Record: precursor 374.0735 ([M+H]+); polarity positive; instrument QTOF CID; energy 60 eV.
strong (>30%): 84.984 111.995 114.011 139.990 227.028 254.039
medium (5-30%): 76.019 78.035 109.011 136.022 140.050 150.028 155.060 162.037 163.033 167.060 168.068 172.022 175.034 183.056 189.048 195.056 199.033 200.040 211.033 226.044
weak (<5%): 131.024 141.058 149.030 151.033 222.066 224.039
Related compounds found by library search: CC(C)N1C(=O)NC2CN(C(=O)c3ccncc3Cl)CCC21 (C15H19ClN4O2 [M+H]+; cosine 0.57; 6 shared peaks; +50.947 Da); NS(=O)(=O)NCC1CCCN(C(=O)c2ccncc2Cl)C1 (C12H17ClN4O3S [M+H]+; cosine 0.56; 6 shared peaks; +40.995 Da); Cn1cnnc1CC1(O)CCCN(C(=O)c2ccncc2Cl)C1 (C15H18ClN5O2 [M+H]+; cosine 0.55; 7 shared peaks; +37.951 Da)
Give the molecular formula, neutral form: C18H16ClN3O2S
Neutral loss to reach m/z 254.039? C5H9ClO
Inferred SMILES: O=C(c1ccncc1Cl)N(CC1CCCO1)c1nc2ccccc2s1
